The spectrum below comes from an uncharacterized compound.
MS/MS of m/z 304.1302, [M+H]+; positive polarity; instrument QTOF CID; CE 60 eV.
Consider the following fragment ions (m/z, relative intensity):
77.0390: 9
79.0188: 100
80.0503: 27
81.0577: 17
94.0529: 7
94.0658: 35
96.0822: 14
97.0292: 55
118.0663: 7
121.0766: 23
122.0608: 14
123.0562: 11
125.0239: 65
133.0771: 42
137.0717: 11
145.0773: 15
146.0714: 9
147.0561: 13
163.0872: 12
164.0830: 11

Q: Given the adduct [M+H]+, what is the neutral mass? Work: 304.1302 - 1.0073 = 303.1229 Da.
A 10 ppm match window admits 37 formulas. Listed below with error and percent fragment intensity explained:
C12H18FN3O5 -0.4 ppm, 92%
C15H17N3O4 +3.4 ppm, 100%
C10H18ClN7O2 +6.2 ppm, 92%
C9H18N7O3P +6.8 ppm, 100%
C12H21N3O4S -7.8 ppm, 92%
Equal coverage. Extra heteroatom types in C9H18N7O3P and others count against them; C15H17N3O4 stands (+3.4 ppm, RDBE 9).
Explaining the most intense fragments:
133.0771 C8H9N2+, loss of C7H9NO4
125.0239 C6H5O3+, loss of C9H13N3O
97.0292 C5H5O2+, loss of C10H13N3O2
80.0503 C5H6N+, loss of C10H12N2O4
79.0188 C5H3O+, loss of C10H15N3O3
Solution: 5-({[2-methyl-4-(propan-2-yl)pyrimidin-5-yl]formamido}methyl)furan-2-carboxylic acid (C15H17N3O4), SMILES c1(CNC(=O)c2cnc(C)nc2C(C)C)ccc(C(=O)O)o1.
